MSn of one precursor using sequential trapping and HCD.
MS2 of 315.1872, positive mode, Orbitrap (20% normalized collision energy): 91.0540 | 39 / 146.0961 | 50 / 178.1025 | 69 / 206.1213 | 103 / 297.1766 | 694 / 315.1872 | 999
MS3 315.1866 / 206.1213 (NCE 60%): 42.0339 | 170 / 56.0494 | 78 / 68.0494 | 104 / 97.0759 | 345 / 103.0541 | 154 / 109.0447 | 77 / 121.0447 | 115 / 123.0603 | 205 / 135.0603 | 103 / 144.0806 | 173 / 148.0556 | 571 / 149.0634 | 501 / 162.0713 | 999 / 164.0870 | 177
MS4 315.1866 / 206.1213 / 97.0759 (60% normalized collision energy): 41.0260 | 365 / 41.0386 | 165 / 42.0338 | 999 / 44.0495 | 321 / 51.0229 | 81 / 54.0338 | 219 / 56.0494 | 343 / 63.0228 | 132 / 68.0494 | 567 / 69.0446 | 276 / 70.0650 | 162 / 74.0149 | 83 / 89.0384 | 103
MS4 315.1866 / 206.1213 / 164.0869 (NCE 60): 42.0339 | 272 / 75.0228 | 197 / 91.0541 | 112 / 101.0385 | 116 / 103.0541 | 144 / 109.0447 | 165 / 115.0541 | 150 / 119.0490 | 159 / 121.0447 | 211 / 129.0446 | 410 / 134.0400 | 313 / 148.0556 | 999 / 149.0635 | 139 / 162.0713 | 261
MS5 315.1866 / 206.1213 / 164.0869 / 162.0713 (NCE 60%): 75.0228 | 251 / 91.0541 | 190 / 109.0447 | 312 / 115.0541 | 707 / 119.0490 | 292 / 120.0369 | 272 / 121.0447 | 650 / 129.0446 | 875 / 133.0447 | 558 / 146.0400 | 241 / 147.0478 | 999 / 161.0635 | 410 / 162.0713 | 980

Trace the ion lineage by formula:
C19H24FN2O+, minus C7H9O gives C12H15FN2+, minus C7H6F gives C5H9N2+
C19H24FN2O+, minus C7H9O gives C12H15FN2+, minus C2H4N gives C10H11FN+, minus H2 gives C10H9FN+
adduct: [M+H]+
formula: C19H23FN2O
smiles: OC(CN1CCN(Cc2ccccc2)CC1)c1ccc(F)cc1
